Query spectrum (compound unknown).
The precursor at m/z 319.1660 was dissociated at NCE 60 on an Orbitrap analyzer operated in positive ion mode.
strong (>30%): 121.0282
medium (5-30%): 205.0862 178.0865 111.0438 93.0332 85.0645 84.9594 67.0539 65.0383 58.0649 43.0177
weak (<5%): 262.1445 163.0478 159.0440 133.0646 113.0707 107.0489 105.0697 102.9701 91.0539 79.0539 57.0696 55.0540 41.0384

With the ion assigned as [M+H]+, the free molecule has mass 319.1660 - 1.0073 = 318.1587.
Neutral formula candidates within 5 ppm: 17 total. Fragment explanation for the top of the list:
C10H22N8O2S +0.3 ppm, 93%
C14H23FN2O5 -1.2 ppm, 43%
C17H22N2O4 +2.4 ppm, 93%
C15H27O5P -2.8 ppm, 38%
C15H24F2N2OS +3.1 ppm, 34%
Parsimony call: C17H22N2O4 (+2.4 ppm, RDBE 8) beats C10H22N8O2S, which covers the fragments equally but needs more heteroatom kinds.
Peak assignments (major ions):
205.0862 C12H13O3+, loss of C5H10N2O
178.0865 C10H12NO2+, loss of C7H11NO2
121.0282 C7H5O2+, loss of C10H18N2O2
93.0332 C6H5O+, loss of C11H18N2O3
85.0645 C5H9O+, loss of C12H14N2O3
67.0539 C5H7+, loss of C12H16N2O4
65.0383 C5H5+, loss of C12H18N2O4
58.0649 C3H8N+, loss of C14H15NO4
43.0177 C2H3O+, loss of C15H20N2O3
Parts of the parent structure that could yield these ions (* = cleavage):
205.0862 *C(=O)c1cccc(OCC2CCCO2)c1
121.0282 *Oc1cccc(C(*)=O)c1
93.0332 *Oc1cccc(*)c1
85.0645 *CC1CCCO1
What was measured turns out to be CN1CCN(C(=O)c2cccc(OCC3CCCO3)c2)CC1=O, i.e. C17H22N2O4.
